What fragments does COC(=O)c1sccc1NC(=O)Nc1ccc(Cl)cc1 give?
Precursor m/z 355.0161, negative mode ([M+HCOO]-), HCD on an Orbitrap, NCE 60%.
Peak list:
(83.991, 11) (95.991, 23) [C4H2NS-] (96.999, 31) [C4H3NS-] (98.007, 6) [C4H4NS-] (123.986, 6) [C5H2NOS-] (126.012, 5) [C6H5ClN-] (140.989, 38) (156.013, 100) [C6H6NO2S-]
